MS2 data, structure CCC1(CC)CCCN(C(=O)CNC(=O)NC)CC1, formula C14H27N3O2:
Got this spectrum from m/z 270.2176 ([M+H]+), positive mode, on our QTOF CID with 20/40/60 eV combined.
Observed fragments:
Major [above 30% of base peak]:
156.1757 [C10H22N+] 213.1977 [C12H25N2O+] 239.1765 [C13H23N2O2+]
Minor [below 5%]:
101.0356 [C3H5N2O2+] 154.1599 [C10H20N+]
